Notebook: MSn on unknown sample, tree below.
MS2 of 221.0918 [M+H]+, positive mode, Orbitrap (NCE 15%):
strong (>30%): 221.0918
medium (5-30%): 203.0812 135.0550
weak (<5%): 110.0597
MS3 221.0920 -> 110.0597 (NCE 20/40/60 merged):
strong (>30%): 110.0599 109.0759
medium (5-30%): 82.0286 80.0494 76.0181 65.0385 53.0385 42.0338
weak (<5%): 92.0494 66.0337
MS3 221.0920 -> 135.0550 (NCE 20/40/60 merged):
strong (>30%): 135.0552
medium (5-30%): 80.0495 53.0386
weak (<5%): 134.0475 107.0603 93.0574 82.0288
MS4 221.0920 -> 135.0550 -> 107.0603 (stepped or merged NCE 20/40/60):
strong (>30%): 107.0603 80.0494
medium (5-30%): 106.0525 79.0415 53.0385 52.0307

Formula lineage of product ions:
C11H13N2O3+ -(C4H6O2)-> C7H7N2O+ -(CO)-> C6H7N2+
- What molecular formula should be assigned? C11H12N2O3
- Canonical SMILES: Cc1cc(NC(=O)C2(C(=O)O)CC2)ccn1
